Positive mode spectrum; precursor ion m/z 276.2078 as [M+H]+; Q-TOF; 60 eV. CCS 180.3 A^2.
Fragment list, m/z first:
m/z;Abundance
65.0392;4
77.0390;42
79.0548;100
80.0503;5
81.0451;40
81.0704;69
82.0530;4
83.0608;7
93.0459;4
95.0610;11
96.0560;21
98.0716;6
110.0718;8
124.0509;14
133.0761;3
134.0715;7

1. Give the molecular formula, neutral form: C16H25N3O
2. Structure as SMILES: Cc1c(NC(=O)C2CC2C2CC2)cnn1CCC(C)C
